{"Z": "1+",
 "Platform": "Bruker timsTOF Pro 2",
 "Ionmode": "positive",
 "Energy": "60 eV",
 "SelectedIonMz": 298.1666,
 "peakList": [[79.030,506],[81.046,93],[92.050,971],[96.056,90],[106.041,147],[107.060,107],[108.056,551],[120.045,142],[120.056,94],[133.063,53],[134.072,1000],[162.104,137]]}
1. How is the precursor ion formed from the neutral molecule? [M+H]+
2. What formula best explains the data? C16H19N5O
3. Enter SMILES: Cc1ccc(C(=O)NC2CCCN(c3ncccn3)C2)cn1
4. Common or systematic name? 6-methyl-N-[1-(pyrimidin-2-yl)piperidin-3-yl]pyridine-3-carboxamide
